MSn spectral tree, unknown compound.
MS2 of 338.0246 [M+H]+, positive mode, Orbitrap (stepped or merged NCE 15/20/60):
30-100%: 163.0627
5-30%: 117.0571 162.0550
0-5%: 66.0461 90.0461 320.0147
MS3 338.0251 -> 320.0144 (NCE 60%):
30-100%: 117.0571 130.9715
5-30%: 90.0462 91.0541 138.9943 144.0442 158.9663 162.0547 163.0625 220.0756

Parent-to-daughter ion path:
C15H13ClNO4S+ -(H2O)-> C15H11ClNO3S+
FORMULA	C15H12ClNO4S
SMILES	O=C(O)c1cccc2c1N(S(=O)(=O)c1ccccc1Cl)CC2
